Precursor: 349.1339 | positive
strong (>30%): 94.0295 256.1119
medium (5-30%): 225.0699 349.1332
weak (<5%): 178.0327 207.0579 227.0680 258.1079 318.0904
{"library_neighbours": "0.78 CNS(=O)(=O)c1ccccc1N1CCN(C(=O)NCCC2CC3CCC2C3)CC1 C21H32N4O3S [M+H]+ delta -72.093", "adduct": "[M+H]+", "candidate_formulas": "C12H23ClF2N2O5 (+0.8 ppm), C16H20N4O3S (+2.9 ppm), C17H13FN8 (+5.5 ppm), C18H21ClN2O3 (+7.3 ppm), C11H24ClF2N4O2P (-7.8 ppm); 87 CHNOPSFCl formulas within 10 ppm", "formula": "C16H20N4O3S", "fragments": "256.1119 C11H18N3O2S+; 225.0699 C10H13N2O2S+; 94.0295 C5H4NO+", "smiles": "CNS(=O)(=O)c1ccccc1N1CCN(C(=O)c2ccc[nH]2)CC1", "instrument": "Bruker timsTOF Pro 2", "collision_energy": "20 eV", "ccs": "179.9"}
